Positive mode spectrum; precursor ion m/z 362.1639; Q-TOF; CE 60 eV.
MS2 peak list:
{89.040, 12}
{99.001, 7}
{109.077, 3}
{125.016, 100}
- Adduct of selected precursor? [M+H]+
- Anyone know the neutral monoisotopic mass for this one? 361.1557
- What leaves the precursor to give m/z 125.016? C12H19N3O2
- Identify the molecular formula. C19H24ClN3O2
- Molecular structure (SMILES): Cc1nn(Cc2ccccc2Cl)c(C)c1CN(C)C(=O)C1CCCO1
